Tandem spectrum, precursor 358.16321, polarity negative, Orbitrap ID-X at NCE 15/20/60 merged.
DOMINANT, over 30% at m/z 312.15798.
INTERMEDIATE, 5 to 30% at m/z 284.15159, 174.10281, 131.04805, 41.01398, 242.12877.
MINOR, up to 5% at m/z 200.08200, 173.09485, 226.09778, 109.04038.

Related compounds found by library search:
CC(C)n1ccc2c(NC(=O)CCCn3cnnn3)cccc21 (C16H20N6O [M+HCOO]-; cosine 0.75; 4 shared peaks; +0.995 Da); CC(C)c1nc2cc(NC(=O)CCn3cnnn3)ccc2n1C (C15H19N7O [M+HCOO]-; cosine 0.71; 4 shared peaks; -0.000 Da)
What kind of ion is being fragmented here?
[M+HCOO]-
Formula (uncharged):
C15H19N7O
Give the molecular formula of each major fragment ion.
312.15798 C15H18N7O-; 242.12877 C14H16N3O-; 200.08200 C11H10N3O-; 174.10281 C10H12N3-
Functional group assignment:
amide, benzene ring, imidazole
What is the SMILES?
CC(C)c1nc2ccc(NC(=O)CCCn3cnnn3)cc2[nH]1
